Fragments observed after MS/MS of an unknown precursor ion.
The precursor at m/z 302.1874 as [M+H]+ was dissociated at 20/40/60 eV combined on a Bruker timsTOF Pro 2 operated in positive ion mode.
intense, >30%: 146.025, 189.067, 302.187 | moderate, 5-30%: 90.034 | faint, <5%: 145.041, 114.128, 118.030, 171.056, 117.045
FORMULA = C17H23N3O2
RDBE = 8
SMILES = CC1CCCCN(c2nc3ccccc3c(=O)n2CCO)C1
